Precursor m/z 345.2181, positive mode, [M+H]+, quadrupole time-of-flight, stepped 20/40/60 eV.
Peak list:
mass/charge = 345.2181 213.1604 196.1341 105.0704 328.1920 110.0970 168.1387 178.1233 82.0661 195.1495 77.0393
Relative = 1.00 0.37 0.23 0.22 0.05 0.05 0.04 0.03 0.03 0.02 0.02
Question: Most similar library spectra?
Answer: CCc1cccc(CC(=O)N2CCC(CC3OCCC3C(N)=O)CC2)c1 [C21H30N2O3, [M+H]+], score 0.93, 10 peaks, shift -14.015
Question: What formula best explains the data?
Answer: C20H28N2O3
Question: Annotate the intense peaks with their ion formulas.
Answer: 213.1604 C11H21N2O2+, 196.1341 C11H18NO2+, 105.0704 C8H9+
Question: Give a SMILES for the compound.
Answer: Cc1cccc(CC(=O)N2CCC(CC3OCCC3C(N)=O)CC2)c1
